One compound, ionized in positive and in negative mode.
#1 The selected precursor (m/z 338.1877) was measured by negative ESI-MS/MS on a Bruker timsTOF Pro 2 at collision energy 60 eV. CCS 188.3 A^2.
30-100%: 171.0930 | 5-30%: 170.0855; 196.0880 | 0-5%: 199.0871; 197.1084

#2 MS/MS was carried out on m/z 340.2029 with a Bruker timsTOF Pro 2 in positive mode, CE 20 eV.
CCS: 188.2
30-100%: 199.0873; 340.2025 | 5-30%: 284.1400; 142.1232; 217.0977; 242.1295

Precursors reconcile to 339.1950 from 338.1877 as [M-H]-; 339.1956 from 340.2029 as [M+H]+.
- Give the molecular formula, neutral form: C20H25N3O2
- Assign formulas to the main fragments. from the [M-H]- precursor, 196.0880 C12H10N3-, 171.0930 C11H11N2-, 170.0855 C11H10N2-
- Canonical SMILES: Cc1cccc(-c2nc(C(=O)N3CCOCC3CC3CC3)c(C)[nH]2)c1
